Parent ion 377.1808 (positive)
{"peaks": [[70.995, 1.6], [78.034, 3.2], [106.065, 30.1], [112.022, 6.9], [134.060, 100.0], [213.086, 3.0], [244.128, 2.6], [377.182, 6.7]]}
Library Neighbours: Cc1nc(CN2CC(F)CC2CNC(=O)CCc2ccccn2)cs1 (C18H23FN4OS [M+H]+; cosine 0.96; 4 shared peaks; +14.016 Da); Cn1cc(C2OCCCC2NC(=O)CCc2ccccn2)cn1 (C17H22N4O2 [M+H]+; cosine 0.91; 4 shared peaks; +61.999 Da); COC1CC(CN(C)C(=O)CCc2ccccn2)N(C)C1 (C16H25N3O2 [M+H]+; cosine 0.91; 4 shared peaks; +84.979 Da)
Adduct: [M+H]+
Candidate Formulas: C19H25FN4OS (+0.6 ppm), C14H28F3N2O4P (-0.9 ppm), C9H26F2N10S2 (-4.3 ppm), C14H22F6N4O (+9.9 ppm); 84 CHNOPSFCl formulas within 10 ppm
Formula: C19H25FN4OS
Smiles: Cc1nc(CN2CC(F)CC2CN(C)C(=O)CCc2ccccn2)cs1
Instrument: Bruker timsTOF Pro 2
Collision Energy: stepped 20/40/60 eV
Ccs: 183.0
